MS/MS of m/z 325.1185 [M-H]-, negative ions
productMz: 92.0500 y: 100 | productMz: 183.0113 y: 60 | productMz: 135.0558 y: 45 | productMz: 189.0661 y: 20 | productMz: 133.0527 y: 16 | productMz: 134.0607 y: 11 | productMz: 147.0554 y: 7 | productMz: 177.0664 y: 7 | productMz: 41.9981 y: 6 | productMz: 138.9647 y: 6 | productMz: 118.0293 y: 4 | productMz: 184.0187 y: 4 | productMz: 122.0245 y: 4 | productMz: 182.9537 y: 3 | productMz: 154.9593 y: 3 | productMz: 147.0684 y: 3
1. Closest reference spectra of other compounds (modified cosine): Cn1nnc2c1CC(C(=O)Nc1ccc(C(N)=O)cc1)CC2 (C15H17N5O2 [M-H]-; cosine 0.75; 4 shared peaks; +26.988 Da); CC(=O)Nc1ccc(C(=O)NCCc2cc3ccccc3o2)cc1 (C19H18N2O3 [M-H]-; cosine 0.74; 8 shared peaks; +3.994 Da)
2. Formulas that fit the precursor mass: C13H19ClN6O2 (-0.1 ppm), C15H22ClF3O2 (-0.8 ppm), C18H18N2O4 (-2.7 ppm), C10H20ClFN6O3 (-3.6 ppm); 28 CHNOPSFCl formulas within 5 ppm
3. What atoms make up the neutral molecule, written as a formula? C18H18N2O4
4. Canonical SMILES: CC(=O)Nc1ccc(C(=O)NCCc2ccc(C(=O)O)cc2)cc1
5. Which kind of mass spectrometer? Orbitrap ID-X
6. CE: 60% (normalized)
